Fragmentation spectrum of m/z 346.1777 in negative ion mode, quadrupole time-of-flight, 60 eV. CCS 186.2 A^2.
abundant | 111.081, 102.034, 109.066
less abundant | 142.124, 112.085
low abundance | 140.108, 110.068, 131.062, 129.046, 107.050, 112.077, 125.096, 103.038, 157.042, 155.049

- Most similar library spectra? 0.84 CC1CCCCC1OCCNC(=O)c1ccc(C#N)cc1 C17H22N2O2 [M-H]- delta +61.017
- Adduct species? [M+HCOO]-
- Elemental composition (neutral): C17H23N3O2
- MS2 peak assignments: 142.124 C8H16NO-, 140.108 C8H14NO-, 111.081 C7H11O-, 109.066 C7H9O-, 102.034 C7H4N-
- In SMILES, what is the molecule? C(#N)c1cccc(CNC(=O)NCC2(C)CCCCC2O)c1
